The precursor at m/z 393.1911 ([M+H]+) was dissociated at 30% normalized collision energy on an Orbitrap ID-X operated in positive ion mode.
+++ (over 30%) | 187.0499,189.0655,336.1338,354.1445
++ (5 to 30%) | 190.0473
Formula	C22H24N4O3
Precursor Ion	C22H25N4O3+
Smiles	CN(Cc1ccc(C(=O)NC2CC2)cc1)C(=O)c1cccc(N2CCNC2=O)c1
